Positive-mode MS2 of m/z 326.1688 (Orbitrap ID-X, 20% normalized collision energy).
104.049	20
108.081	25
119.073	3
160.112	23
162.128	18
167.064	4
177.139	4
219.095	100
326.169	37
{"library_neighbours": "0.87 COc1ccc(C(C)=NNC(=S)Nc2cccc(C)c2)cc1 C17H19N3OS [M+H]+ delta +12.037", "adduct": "[M+H]+", "formula": "C19H23N3S", "fragments": "219.095 C12H15N2S+; 160.112 C11H14N+; 108.081 C7H10N+", "smiles": "CCCCC(=NNC(=S)Nc1cccc(C)c1)c1ccccc1", "name": "1-phenyl-1-pentanone N-(3-methylphenyl)thiosemicarbazone"}
